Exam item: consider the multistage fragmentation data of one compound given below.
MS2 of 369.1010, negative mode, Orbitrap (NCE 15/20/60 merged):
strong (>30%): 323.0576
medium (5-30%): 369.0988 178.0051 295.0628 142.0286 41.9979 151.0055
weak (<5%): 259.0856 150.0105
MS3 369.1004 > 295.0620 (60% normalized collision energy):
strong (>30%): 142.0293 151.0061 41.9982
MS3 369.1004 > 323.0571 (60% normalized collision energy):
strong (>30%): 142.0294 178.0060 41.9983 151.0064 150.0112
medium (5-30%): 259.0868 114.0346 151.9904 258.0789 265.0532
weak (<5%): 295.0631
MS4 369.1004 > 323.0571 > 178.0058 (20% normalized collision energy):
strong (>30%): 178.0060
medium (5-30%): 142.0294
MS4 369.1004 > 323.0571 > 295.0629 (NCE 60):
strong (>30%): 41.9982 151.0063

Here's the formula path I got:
C20H18ClN2O3- -(C2H6O)-> C18H12ClN2O2- -(C9H7NO)-> C9H5ClNO-
C20H18ClN2O3- -(C2H6O)-> C18H12ClN2O2- -(CO)-> C17H12ClN2O-
{"adduct": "[M-H]-", "formula": "C20H19ClN2O3", "smiles": "[nH]1c(=O)c(C(=O)OCC)c(NCc2ccc(C)cc2)c2ccc(Cl)cc12", "name": "ETHYL 7-CHLORO-4-{[(4-METHYLPHENYL)METHYL]AMINO}-2-OXO-1,2-DIHYDROQUINOLINE-3-CARBOXYLATE"}
